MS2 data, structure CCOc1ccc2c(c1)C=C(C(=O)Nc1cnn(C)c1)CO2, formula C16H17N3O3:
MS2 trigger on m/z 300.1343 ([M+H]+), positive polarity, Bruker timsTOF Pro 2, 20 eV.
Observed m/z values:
strong (> 30 %): 203.071 300.135
medium (5–30 %): 124.051 162.067 175.076 246.124
weak (≤ 5 %): 98.072 110.072 136.051 147.044 149.060 150.066 175.040 177.091 272.103 282.124
